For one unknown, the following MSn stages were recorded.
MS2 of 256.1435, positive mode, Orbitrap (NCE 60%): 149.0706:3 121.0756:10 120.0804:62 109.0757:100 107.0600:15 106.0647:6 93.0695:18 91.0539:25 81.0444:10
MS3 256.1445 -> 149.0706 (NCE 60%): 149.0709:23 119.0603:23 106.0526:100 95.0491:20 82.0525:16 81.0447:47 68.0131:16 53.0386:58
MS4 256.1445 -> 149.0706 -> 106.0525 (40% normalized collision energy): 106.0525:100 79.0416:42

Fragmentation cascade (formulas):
C15H18N3O+ -(C7H9N)-> C8H9N2O+ -(C2H3O)-> C6H6N2+
{"adduct": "[M+H]+", "formula": "C15H17N3O", "smiles": "Cc1ccccc1NC(=O)Cn1ccnc1C1CC1", "name": "2-(2-cyclopropyl-1H-imidazol-1-yl)-N-(2-methylphenyl)acetamide"}
